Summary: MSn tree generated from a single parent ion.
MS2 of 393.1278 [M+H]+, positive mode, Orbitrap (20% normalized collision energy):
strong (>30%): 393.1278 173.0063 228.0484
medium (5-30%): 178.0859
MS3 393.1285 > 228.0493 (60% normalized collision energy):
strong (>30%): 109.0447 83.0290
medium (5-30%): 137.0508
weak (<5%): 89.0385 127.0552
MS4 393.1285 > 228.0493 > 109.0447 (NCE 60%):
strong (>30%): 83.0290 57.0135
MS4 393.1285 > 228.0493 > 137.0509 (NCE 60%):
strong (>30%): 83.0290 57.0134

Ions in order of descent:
C19H22FN2O4S+ -(C9H11NO2)-> C10H11FNO2S+ -(C3H5NO2S)-> C7H6F+
Write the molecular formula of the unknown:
C19H21FN2O4S
What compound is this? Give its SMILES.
c1c(OC2CN(S(=O)(=O)c3ccc(F)c(C)c3)C2)cc(C)n(C2CC2)c1=O
